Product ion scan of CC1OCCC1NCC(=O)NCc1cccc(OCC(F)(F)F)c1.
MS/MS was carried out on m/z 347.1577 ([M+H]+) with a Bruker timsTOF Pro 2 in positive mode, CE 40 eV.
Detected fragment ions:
84.082:4[C5H10N+] 85.066:6[C5H9O+] 86.097:3[C5H12N+] 96.082:9[C6H10N+] 114.092:21[C6H12NO+] 189.053:100[C9H8F3O+]
Ion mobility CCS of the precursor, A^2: 181.2
